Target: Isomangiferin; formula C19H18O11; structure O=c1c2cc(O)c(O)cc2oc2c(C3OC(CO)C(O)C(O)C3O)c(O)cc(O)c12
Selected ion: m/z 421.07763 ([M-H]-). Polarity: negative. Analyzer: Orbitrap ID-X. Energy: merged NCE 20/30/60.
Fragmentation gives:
1) [258.01602, 505] "C13H6O6-"
2) [259.02388, 121] "C13H7O6-"
3) [271.02399, 270] "C14H7O6-"
4) [272.03168, 160] "C14H8O6-"
5) [273.03961, 192] "C14H9O6-"
6) [301.03411, 999] "C15H9O7-"
7) [331.04446, 776] "C16H11O8-"
8) [421.07565, 646] "C19H17O11-"
